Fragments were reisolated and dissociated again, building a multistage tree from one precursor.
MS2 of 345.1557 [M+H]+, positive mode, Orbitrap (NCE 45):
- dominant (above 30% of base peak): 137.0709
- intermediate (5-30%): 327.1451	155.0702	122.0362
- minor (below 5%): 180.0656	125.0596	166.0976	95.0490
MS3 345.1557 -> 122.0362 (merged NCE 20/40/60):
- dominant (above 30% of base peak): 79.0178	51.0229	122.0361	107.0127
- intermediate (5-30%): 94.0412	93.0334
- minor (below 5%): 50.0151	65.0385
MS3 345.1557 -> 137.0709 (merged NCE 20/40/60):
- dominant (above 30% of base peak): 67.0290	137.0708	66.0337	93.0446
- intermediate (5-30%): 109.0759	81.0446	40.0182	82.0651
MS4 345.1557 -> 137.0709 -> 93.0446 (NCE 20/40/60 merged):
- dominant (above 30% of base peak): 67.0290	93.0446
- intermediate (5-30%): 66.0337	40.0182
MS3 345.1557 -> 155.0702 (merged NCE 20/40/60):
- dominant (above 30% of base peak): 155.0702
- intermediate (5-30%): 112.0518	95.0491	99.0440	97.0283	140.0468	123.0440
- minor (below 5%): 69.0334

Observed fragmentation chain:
C17H21N4O4+ -(C10H15N4O2)-> C7H6O2+
Determine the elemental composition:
C17H20N4O4
Putative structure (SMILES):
COc1cc(NC(=O)c2cc(N3CCOCC3)ncn2)cc(OC)c1
